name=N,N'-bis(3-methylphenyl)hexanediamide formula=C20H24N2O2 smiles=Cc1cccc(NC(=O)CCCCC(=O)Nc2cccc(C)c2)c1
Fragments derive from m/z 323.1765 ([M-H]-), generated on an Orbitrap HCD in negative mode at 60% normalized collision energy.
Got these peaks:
mass=106.0656, height=100 C7H8N-;
mass=83.0496, height=94 C5H7O-;
mass=81.0339, height=35 C5H5O-
